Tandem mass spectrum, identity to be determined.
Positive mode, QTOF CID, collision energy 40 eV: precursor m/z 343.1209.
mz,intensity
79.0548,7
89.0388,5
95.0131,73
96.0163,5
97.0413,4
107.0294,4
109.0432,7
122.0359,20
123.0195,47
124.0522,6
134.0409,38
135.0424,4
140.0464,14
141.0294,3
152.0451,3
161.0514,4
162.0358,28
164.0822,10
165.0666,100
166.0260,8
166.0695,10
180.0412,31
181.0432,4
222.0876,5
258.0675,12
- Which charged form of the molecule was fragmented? [M+H]+
- Elemental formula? C17H15FN4O3
- Proposed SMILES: CCCn1nc(C(=O)Nc2cc(-c3ccccc3F)no2)ccc1=O
